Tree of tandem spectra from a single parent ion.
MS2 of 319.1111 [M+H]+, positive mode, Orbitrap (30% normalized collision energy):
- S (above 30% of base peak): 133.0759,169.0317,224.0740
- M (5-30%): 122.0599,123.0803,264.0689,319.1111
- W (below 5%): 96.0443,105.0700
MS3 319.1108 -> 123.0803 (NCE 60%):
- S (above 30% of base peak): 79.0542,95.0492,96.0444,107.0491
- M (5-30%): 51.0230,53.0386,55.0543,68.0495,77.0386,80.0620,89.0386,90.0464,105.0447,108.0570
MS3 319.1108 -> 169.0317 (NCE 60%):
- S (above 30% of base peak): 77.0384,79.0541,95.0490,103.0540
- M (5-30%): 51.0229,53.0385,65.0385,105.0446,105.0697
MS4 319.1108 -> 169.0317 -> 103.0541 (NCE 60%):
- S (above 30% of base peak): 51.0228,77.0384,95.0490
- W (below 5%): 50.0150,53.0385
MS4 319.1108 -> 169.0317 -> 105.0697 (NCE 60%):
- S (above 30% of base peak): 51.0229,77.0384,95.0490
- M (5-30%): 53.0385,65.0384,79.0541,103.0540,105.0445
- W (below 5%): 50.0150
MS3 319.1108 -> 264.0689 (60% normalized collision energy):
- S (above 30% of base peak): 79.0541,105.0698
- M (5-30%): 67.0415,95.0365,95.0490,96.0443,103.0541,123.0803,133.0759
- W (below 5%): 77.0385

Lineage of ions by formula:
C16H19N2O3S+ -(C8H10N2O)-> C8H9O2S+ -(H2O2S)-> C8H7+
C16H19N2O3S+ -(C8H10N2O)-> C8H9O2S+ -(O2S)-> C8H9+
C16H19N2O3S+ -(C3H5N)-> C13H14NO3S+
formula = C16H18N2O3S
smiles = O=S(=O)(c1ccc(C)c(C)c1)N1CC(Oc2cccnc2)C1
name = 3-{[1-(3,4-dimethylbenzenesulfonyl)azetidin-3-yl]oxy}pyridine
